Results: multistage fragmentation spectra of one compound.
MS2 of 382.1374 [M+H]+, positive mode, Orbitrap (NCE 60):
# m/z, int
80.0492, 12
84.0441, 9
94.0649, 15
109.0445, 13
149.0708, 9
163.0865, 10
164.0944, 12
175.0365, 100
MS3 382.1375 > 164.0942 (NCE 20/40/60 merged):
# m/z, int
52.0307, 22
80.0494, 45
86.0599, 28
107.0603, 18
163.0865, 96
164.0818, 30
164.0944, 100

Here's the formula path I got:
C18H19F3N3O3+ -(C9H7F3NO2)-> C9H12N2O+
1. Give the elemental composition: C18H18F3N3O3
2. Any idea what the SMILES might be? C(F)(F)(F)Oc1ccc(CNC(=O)c2cncc(N3CCOCC3)c2)cc1
